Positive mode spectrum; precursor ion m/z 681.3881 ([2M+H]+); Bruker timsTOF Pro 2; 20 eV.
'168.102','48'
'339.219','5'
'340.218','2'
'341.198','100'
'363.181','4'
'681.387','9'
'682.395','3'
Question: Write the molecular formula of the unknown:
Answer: C19H24N4O2
Question: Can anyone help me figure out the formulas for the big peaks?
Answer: 341.198 C19H25N4O2+, 168.102 C9H14NO2+
Question: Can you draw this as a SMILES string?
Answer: C1CCCCCC(=O)N1CC(=O)Nc1c(C)n[nH]c1-c1ccccc1
